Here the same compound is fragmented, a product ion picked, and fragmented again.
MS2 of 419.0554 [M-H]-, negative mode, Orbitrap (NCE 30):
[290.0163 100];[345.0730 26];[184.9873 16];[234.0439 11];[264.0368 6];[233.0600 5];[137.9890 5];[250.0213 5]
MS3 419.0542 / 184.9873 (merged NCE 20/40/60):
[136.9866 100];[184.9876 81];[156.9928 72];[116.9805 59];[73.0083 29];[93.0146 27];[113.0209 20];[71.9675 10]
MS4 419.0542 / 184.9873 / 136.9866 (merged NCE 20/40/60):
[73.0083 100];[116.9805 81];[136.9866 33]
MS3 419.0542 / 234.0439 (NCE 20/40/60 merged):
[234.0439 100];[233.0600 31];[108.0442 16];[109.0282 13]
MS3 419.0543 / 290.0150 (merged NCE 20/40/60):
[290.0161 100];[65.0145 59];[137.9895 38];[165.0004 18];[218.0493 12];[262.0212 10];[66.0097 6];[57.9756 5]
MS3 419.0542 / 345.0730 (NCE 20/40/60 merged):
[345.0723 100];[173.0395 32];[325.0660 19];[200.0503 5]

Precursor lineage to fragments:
C19H14ClF2N4OS-, minus C11H11ClN4 gives C8H3F2OS-, minus CHFO gives C7H2FS-
C19H14ClF2N4OS-, minus C6H5F2N gives C13H9ClN3OS-
Molecular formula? C19H15ClF2N4OS
Structure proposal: O=C(CSc1cc(NCc2ccc(Cl)cc2)ncn1)Nc1cc(F)ccc1F
